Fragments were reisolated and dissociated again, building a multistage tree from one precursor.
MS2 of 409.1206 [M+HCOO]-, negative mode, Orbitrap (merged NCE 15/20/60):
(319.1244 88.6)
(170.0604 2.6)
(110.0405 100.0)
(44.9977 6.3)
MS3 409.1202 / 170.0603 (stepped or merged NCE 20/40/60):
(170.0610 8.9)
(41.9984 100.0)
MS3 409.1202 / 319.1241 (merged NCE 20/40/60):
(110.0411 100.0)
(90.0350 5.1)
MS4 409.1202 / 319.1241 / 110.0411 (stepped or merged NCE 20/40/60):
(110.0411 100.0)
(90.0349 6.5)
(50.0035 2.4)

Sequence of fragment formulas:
C22H18FN2O5-, minus C11H10FNO4 gives C11H8NO-
C22H18FN2O5-, minus C2H2O4 gives C20H16FN2O-, minus C14H11NO gives C6H5FN-
{"formula": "C21H17FN2O3", "smiles": "O=C(NCC1CN(c2ccc(F)cc2)C(=O)O1)c1cccc2ccccc12"}
